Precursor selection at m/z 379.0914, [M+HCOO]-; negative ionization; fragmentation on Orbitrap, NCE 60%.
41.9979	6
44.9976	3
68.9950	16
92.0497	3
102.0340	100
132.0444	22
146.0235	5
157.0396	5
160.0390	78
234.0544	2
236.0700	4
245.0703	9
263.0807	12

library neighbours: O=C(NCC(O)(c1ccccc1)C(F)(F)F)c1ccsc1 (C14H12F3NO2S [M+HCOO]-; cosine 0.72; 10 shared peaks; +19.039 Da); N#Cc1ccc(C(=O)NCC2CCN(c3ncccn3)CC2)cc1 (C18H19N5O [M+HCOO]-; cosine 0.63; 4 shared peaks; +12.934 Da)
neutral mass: 334.0929
formula: C17H13F3N2O2
rdbe: 11
smiles: N#Cc1cccc(C(=O)NCC(O)(c2ccccc2)C(F)(F)F)c1
